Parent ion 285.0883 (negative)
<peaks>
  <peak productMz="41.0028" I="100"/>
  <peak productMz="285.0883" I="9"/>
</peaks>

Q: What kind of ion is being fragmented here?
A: [M-H]-
Q: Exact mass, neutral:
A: 286.0954
Q: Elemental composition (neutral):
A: C15H14N2O4
Q: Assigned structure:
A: O=C(O)C1CCN(C(=O)c2cc(-c3ccccc3)no2)C1
Q: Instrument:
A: Orbitrap ID-X
Q: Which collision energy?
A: NCE 30
